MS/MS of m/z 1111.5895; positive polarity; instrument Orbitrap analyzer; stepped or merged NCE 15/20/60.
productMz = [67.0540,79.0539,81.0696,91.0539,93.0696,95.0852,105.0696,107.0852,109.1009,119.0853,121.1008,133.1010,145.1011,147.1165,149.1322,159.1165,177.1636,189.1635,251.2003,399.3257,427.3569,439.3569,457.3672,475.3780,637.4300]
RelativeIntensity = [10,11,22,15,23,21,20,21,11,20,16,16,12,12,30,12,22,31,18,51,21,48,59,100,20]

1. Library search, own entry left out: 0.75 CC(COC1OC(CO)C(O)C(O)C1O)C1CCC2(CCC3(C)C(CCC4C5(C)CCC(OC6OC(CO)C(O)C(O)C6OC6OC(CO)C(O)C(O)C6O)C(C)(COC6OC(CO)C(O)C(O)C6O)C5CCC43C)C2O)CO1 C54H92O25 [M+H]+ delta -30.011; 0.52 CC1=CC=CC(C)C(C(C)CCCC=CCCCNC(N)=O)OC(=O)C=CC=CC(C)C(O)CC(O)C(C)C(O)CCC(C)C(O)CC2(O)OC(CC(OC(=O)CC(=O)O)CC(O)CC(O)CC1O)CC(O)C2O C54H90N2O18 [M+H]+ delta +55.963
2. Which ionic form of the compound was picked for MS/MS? [M+H]+
3. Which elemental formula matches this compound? C53H90O24
4. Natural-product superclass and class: Terpenoids; Triterpenoids
5. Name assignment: Hosenkoside M
6. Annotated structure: CC(COC1OC(CO)C(O)C(O)C1O)C1CCC2(CCC3(C)C(CCC4C5(C)CCC(OC6OC(CO)C(O)C(O)C6OC6OCC(O)C(O)C6O)C(C)(COC6OC(CO)C(O)C(O)C6O)C5CCC43C)C2O)CO1
7. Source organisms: Impatiens balsamina
